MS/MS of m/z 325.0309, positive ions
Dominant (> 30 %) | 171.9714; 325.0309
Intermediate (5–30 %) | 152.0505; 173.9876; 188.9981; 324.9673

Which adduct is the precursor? [M+H]+
MONOISOTOPIC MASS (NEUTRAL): 324.0232
Best-fit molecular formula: C15H11Cl2FN2O
Tentative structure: c1(CC(=O)NN=Cc2ccc(Cl)cc2Cl)ccc(F)cc1
Which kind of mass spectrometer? Orbitrap ID-X
CE: NCE 20%
